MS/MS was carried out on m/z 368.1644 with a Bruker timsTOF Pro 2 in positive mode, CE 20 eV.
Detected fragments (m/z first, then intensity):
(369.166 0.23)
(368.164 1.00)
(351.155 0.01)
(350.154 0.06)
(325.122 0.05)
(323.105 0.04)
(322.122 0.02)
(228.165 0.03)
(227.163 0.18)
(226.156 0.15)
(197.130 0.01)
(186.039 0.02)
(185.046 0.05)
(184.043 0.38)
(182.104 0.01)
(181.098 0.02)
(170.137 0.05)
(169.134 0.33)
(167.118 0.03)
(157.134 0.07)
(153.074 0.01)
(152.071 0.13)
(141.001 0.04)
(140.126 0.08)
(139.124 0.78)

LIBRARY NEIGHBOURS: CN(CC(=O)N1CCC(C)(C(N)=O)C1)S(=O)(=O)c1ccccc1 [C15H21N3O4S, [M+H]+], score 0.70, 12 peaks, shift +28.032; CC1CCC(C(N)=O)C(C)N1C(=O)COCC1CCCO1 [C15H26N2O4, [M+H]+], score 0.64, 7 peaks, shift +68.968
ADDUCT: [M+H]+
FORMULA: C17H25N3O4S
FRAGMENTS: 184.043 C8H10NO2S+, 169.134 C9H17N2O+, 139.124 C8H15N2+
SMILES: c1cccc(S(=O)(=O)N(C)CC(=O)N2CCCC(C(=O)NCC)C2)c1
